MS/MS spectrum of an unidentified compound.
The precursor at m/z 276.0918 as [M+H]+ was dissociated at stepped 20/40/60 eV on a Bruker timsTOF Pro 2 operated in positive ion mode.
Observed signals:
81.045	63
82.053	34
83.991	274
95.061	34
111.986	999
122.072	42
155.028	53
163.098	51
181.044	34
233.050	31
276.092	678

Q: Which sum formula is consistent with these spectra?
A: C12H13N5OS
Q: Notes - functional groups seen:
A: amide, aniline nitrogen, piperazine, thiazole
Q: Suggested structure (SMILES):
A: O=C(c1cncs1)N1CCN(c2cnccn2)CC1
